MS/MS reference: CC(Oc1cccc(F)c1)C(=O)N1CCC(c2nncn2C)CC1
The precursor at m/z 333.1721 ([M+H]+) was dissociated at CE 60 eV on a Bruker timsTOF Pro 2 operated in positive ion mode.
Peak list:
[82.065,207]
[84.057,123]
[91.055,110]
[95.030,210]
[96.082,53]
[101.039,33]
[108.056,36]
[109.046,257]
[109.078,42]
[110.072,1000]
[111.061,58]
[122.073,42]
[123.081,36]
[124.088,94]
[134.072,43]
[135.080,48]
[139.057,87]
[150.104,289]
[165.114,33]
[167.130,247]
CCS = 172.4
